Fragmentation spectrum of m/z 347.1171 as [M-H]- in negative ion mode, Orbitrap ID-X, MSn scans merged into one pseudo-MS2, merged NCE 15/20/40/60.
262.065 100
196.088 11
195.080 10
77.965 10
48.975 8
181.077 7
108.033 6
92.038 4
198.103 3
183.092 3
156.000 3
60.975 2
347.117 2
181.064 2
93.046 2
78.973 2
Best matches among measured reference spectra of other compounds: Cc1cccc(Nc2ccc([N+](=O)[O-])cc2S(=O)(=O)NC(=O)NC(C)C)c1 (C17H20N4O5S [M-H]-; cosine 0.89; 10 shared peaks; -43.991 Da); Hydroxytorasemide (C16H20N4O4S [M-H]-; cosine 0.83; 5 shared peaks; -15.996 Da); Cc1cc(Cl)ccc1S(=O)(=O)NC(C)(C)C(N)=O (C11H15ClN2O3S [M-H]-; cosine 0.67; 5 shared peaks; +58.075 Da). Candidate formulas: C11H21ClN8OS (-1.1 ppm), C10H25ClN4O5S (+2.8 ppm), C14H25ClF3O2P (+3.2 ppm), C16H20N4O3S (-3.5 ppm), C16H25FO3S2 (+4.2 ppm); 42 CHNOPSFCl formulas within 5 ppm. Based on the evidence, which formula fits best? C16H20N4O3S. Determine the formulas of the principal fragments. 262.065 C12H12N3O2S-, 77.965 NO2S-, 48.975 HOS-. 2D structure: Cc1cccc(Nc2ccncc2S(=O)(=O)NC(=O)NC(C)C)c1. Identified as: Torasemide.
